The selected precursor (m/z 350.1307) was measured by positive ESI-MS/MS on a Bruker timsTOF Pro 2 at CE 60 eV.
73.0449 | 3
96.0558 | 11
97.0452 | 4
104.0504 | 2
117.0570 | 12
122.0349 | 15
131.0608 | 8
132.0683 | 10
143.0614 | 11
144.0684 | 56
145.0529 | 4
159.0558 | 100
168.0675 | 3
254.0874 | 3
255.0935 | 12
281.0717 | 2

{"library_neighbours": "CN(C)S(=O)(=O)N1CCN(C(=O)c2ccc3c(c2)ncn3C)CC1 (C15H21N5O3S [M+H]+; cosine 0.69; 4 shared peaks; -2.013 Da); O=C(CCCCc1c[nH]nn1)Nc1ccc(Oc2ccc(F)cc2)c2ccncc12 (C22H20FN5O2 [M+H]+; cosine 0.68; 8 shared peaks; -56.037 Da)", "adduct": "[M+H]+", "neutral_mass": "349.1227", "candidate_formulas": "C11H18F2N7O2P (+1.9 ppm), C20H16FN3O2 (+2.2 ppm), C12H15N9O4 (-3.7 ppm); 81 CHNOPSFCl formulas within 10 ppm", "formula": "C20H16FN3O2", "smiles": "N#CCCCC(=O)Nc1ccc(Oc2ccc(F)cc2)c2ccncc12"}
